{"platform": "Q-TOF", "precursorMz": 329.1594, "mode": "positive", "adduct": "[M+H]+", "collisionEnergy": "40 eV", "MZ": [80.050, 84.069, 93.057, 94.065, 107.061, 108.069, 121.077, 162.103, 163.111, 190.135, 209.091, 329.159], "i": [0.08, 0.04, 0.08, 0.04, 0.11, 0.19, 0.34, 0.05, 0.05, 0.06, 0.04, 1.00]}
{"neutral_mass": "328.1511", "precursor_ion": "C15H20F3N4O+", "fragments": "162.103 C9H12N3+; 121.077 C7H9N2+; 107.061 C6H7N2+; 94.065 C6H8N+; 80.050 C5H6N+", "formula": "C15H19F3N4O", "rdbe": "7", "groups": "lactam, tertiary amine, aniline nitrogen, pyridine, piperazine, trifluoromethyl", "smiles": "O=C1C(N2CCN(c3ccncc3)CC2)CCN1CC(F)(F)F"}
